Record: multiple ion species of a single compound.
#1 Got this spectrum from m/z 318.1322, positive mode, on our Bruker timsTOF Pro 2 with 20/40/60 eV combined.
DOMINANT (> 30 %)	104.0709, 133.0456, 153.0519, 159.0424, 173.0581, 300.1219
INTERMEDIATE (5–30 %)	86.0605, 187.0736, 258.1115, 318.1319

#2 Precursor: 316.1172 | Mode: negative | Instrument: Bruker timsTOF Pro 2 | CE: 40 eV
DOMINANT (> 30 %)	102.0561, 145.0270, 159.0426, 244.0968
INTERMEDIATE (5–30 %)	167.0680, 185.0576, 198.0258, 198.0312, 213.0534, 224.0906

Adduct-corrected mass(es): 317.1249 from 318.1322 as [M+H]+; 317.1245 from 316.1172 as [M-H]-.
FORMULA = C15H18F3NO3
FRAGMENTS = from the [M+H]+ precursor, 300.1219 C15H17F3NO2+; 173.0581 C9H8F3+; 159.0424 C8H6F3+; 104.0709 C4H10NO2+; 86.0605 C4H8NO+
NAME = 3-{N-methyl-3-[3-(trifluoromethyl)phenyl]butanamido}propanoic acid
SMILES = CC(CC(=O)N(C)CCC(=O)O)c1cccc(C(F)(F)F)c1
